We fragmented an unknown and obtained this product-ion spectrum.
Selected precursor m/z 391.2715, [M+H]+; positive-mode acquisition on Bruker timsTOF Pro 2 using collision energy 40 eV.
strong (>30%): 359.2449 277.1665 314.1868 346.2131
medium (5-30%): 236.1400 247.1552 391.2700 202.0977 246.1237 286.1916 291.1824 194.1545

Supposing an [M+H]+ ion, M works out to 391.2715 - 1.0073 = 390.2642 Da.
Mass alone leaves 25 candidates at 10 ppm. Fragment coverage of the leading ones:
C14H34N10OS +1.1 ppm, 85%
C21H34N4O3 +2.9 ppm, 87%
C17H30N10O +9.8 ppm, 87%
Spectrum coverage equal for C21H34N4O3 and C17H30N10O. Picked C21H34N4O3, +2.9 ppm, RDBE 7.
Peak-by-peak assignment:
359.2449 C20H31N4O2+, loss of methanol (CH4O)
346.2131 C19H28N3O3+, loss of dimethylamine or ethylamine (C2H7N)
314.1868 C18H24N3O2+, loss of C3H11NO
277.1665 C14H21N4O2+, loss of C7H14O
236.1400 C12H18N3O2+, loss of C9H17NO
Proposed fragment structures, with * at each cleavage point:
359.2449 *C(CN1CCC2(CC1)Cn1nc(C(=O)N(C)C)cc1CO2)C1CCCC1
346.2131 *C(=O)c1cc2n(n1)CC1(CCN(CC(OC)C3CCCC3)CC1)OC2
314.1868 *C(=O)c1cc2n(n1)CC1(CCN(CC(*)C3CCCC3)CC1)OC2
277.1665 *CN1CCC2(CC1)Cn1nc(C(=O)N(C)C)cc1CO2
The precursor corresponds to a C21H34N4O3 species with structure COC(CN1CCC2(CC1)Cn1nc(C(=O)N(C)C)cc1CO2)C1CCCC1.
